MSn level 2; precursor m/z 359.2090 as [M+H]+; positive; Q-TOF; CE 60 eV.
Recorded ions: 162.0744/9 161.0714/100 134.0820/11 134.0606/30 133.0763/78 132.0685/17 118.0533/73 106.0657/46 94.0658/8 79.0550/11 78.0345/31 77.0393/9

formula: C19H26N4O3
smiles: NC(=O)C1CCC(C2CCN(C(=O)c3ccc(NC4CC4)nc3)CC2)O1
